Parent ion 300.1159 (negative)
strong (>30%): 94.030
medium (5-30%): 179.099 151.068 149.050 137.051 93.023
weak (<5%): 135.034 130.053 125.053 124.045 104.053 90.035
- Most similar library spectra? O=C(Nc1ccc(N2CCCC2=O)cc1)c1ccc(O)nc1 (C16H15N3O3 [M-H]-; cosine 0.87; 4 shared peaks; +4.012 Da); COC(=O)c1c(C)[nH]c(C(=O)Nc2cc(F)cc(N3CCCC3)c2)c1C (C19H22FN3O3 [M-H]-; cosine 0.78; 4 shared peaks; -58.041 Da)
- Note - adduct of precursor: [M-H]-
- Monoisotopic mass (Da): 301.1227
- Possible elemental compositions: C9H16FN9S (-0.5 ppm), C8H18ClF2N7O (+0.8 ppm), C7H18F2N7O2P (+1.4 ppm), C16H16FN3O2 (+1.7 ppm), C11H17ClFN7 (+4.6 ppm); 33 CHNOPSFCl formulas within 10 ppm
- Which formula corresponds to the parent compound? C16H16FN3O2
- Inferred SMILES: O=C(Nc1cc(F)cc(N2CCCC2)c1)c1ccc(O)nc1
- Instrument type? Bruker timsTOF Pro 2
- Which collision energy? 60 eV
- CCS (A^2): 180.3
